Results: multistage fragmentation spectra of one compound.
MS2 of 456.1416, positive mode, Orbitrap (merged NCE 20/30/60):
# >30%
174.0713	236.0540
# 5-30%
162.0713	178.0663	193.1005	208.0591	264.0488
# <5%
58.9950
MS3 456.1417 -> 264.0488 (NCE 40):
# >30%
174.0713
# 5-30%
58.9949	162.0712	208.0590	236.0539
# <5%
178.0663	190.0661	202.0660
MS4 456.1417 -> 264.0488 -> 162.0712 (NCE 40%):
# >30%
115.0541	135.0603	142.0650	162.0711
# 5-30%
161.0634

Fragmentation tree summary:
C20H27FN3O4S2+ -(C7H16N2O2S)-> C13H11FNO2S+ -(C3H2O2S)-> C10H9FN+
- What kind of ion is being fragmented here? [M+H]+
- Molecular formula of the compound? C20H26FN3O4S2
- Molecular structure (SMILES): CS(=O)(=O)NCC1CCCCN1C(=O)C1CSC2(c3ccc(F)cc3)CCC(=O)N12
